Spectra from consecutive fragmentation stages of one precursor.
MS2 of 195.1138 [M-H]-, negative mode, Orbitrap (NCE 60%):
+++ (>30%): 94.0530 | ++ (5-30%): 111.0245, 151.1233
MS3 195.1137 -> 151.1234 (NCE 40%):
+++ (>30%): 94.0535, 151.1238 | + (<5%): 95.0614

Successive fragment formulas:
C10H15N2O2- -(CO2)-> C9H15N2-
What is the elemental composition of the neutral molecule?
C10H16N2O2
Which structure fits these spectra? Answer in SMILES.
CC(C)(C)Cc1cn[nH]c1CC(=O)O
